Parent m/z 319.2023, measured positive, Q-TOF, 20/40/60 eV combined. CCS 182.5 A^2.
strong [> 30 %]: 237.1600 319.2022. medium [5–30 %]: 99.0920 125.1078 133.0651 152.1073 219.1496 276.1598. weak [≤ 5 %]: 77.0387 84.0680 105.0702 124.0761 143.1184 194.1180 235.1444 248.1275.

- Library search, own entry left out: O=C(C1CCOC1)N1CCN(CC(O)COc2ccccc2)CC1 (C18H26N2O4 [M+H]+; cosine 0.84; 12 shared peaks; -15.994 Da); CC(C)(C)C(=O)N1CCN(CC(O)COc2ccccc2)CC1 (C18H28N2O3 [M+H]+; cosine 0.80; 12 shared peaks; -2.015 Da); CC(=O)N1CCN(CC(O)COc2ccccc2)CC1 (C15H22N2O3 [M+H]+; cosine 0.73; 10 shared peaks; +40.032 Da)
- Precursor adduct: [M+H]+
- So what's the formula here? C18H26N2O3
- Rings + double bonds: 7
- Resolved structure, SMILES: O=C(C1CCC1)N1CCN(CC(O)COc2ccccc2)CC1
